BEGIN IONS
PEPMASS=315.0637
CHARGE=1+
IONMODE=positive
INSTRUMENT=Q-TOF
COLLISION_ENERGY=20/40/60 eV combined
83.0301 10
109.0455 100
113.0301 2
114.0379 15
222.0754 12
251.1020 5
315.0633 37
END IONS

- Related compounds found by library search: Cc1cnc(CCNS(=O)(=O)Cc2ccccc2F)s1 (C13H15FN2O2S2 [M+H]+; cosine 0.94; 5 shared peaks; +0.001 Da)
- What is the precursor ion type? [M+H]+
- Candidate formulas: C13H15FN2O2S2 (+1.7 ppm), C12H17ClF2O3S (+2.9 ppm), C11H6F4N6O (+8.0 ppm), C8H13F3N6S2 (-9.9 ppm); 78 CHNOPSFCl formulas within 10 ppm
- Write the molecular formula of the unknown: C13H15FN2O2S2
- MS2 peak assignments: 109.0455 C7H6F+
- Precursor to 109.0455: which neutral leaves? C6H10N2O2S2
- Structure, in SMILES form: Cc1cnc(CCNS(=O)(=O)Cc2cccc(F)c2)s1
